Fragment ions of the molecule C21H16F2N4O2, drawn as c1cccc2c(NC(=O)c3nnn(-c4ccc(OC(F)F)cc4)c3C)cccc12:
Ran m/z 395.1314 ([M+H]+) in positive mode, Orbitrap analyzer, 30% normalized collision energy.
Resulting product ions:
367.125:52 339.130:23 271.123:29 270.069:38 224.052:207 209.084:24 208.076:64 198.072:51 196.057:26 184.057:999 180.081:27 170.060:48 158.041:20 144.081:28 142.065:78 108.044:23 97.076:20
